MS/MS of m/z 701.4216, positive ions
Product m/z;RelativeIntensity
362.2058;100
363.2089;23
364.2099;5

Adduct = [2M+Na]+
Formula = C17H29N3O4
Rdbe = 5
Instrument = Bruker timsTOF Pro 2
Collision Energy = 40 eV
Ccs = 255.8
